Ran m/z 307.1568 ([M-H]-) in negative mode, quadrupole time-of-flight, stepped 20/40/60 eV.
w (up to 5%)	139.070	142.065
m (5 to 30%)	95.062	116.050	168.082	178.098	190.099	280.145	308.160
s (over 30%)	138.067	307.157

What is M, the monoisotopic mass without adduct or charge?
308.1637
What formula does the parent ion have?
C18H19N4O-
Top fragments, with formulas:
190.099 C10H12N3O-; 178.098 C9H12N3O-; 138.067 C6H8N3O-; 116.050 C8H6N-; 95.062 C5H7N2-
Give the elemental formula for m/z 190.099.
C10H12N3O-
Interpret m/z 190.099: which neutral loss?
C8H7N
State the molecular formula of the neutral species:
C18H20N4O
Rings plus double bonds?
11
Please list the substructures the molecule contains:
amide; nitrile; benzene ring; pyrrolidine; pyrazole
Enter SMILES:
Cc1[nH]nc(C(=O)N2CCCC2C(C#N)c2ccccc2)c1C
